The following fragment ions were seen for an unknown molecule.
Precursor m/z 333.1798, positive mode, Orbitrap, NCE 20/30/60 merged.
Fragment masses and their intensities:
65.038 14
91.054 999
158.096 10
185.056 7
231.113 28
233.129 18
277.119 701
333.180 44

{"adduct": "[M+H]+", "formula": "C18H24N2O4", "smiles": "CC(C)(C)OC(=O)N1CC2CC1C(C(=O)O)N2Cc1ccccc1"}
